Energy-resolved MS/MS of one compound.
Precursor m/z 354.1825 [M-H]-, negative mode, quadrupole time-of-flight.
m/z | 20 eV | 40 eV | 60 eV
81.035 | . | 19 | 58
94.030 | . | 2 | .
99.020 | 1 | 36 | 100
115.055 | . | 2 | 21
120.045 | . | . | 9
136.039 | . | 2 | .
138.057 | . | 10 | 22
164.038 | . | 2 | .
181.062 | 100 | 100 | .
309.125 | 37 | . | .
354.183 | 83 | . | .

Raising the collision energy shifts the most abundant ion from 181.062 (C8H9N2O3-) to 99.020 (C3H3N2O2-).
FRAGMENTS: 309.125 C18H17N2O3-; 181.062 C8H9N2O3-; 138.057 C7H8NO2-; 115.055 C9H7-; 99.020 C3H3N2O2-; 81.035 C5H5O-
FORMULA: C20H25N3O3
SMILES: Cc1occc1C(=O)NCC(=O)NCC1(N(C)C)Cc2ccccc2C1
